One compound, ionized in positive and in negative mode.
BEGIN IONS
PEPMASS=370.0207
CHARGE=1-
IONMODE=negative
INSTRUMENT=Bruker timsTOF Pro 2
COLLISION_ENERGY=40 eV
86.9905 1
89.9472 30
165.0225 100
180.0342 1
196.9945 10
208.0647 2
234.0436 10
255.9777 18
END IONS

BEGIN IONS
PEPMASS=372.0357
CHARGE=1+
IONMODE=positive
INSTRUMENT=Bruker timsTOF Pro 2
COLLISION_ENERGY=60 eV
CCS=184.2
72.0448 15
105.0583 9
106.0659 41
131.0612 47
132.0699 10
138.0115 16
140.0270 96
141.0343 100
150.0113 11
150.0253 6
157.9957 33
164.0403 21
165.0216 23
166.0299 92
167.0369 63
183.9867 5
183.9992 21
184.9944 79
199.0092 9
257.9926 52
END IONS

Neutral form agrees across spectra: 371.0280 from 370.0207 as [M-H]-; 371.0284 from 372.0357 as [M+H]+.
1. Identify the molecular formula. C13H14ClN5O2S2
2. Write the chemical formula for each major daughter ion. from the [M-H]- precursor, 255.9777 C9H7ClN3S2-
3. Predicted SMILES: Cc1ccc(Nc2nnc(SCCC(=O)NC(N)=O)s2)cc1Cl
4. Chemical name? [3-({5-[(3-chloro-4-methylphenyl)amino]-1,3,4-thiadiazol-2-yl}sulfanyl)propanoyl]urea
